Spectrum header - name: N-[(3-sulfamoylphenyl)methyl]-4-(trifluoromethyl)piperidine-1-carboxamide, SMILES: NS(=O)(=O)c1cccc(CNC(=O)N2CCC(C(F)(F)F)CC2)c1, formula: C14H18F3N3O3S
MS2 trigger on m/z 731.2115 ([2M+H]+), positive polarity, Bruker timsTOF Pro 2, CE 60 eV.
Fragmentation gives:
    134.0603  15
    134.0772  8
    152.0685  20
    154.0842  100
    180.0637  42
Ion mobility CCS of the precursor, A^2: 243.9
